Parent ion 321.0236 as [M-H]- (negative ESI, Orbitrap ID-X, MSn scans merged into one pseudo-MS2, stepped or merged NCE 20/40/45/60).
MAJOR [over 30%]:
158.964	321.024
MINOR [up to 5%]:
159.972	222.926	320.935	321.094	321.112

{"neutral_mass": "322.0310", "formula": "C12H16Cl2N2O2S", "groups": "aniline nitrogen; sulfonamide; benzene ring; piperidine; aryl chloride", "smiles": "c1c(Cl)cc(Cl)cc1NS(=O)(=O)N1CCC(C)CC1"}
